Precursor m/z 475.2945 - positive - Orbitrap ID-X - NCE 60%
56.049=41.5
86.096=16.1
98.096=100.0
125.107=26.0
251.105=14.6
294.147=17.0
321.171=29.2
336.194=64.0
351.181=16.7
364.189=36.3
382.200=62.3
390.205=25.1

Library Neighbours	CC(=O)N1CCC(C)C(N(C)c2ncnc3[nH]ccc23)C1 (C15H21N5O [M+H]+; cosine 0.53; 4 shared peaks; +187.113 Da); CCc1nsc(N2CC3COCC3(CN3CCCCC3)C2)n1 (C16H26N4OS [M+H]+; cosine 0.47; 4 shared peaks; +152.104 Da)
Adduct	[M+H]+
Neutral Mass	474.2856
Formula	C26H34N8O
Precursor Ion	C26H35N8O+
Fragments	364.189 C19H22N7O+; 336.194 C18H22N7+; 125.107 C7H13N2+; 98.096 C6H12N+; 56.049 C3H6N+
Class	Diazinanes / Piperazines
Smiles	CC(C)N1CCN(c2ccc(Nc3ncc4cc5n(c4n3)C3(CCCCC3)CNC5=O)nc2)CC1
Name	Lerociclib
